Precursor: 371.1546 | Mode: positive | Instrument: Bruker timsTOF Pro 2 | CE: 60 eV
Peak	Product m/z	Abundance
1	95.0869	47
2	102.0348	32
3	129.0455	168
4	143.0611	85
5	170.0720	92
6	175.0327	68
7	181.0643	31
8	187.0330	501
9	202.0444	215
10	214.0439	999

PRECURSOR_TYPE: [M+H]+. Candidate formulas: C19H22N4O2S (+2.6 ppm), C16H32ClO3PS (-6.8 ppm), C14H20F2N8S (-7.2 ppm), C17H21F3N4S (+9.2 ppm); 91 CHNOPSFCl formulas within 10 ppm. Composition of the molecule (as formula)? C19H22N4O2S. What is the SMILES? O=C(Cn1c(-c2cscn2)nc2ccccc21)NC1CCCCC1CO.
